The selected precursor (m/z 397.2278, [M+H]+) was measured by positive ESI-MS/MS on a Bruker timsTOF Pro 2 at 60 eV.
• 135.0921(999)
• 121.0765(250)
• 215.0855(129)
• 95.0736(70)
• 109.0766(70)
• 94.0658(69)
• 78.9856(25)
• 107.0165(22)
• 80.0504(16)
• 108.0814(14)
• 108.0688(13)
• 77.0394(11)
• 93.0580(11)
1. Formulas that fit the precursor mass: C12H32N10OS2 (+0.8 ppm), C19H32N4O3S (+2.6 ppm), C18H36O7S (+5.9 ppm), C19H35F2O4P (-9.0 ppm), C20H35ClF2O3 (-9.5 ppm); 55 CHNOPSFCl formulas within 10 ppm
2. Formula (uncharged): C19H32N4O3S
3. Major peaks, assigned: 135.0921 C8H11N2+, 121.0765 C7H9N2+, 109.0766 C6H9N2+, 95.0736 C6H9N+, 94.0658 C6H8N+
4. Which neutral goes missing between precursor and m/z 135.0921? C11H22N2O3S
5. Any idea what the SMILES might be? CS(=O)(=O)CCn1nc(C)c(CN2CCCC(N3CCCCC3=O)C2)c1C
6. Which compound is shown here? 1'-{[1-(2-methanesulfonylethyl)-3,5-dimethyl-1H-pyrazol-4-yl]methyl}-[1,3'-bipiperidin]-2-one
